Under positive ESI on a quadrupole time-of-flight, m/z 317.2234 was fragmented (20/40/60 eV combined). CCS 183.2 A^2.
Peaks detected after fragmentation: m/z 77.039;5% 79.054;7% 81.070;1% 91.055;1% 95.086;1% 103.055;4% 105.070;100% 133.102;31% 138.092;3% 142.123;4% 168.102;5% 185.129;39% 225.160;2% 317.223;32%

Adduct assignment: [M+H]+. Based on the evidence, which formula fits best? C19H28N2O2. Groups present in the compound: urea; benzene ring; pyrrolidine. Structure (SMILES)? CCC(NC(=O)N1CCC2(CCOCC2)C1)c1ccc(C)cc1.
